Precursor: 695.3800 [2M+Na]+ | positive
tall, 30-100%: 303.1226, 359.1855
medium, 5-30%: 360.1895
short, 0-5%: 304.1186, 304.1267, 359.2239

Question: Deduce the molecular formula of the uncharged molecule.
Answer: C20H24N4O
Question: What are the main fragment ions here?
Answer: 303.1226 C16H16N4NaO+
Question: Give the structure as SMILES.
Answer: CC(C)c1cc(C(=O)Nc2ccc3ccccc3n2)nn1C(C)(C)C
Question: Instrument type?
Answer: Bruker timsTOF Pro 2
Question: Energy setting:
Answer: 60 eV
Question: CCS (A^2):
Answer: 282.3
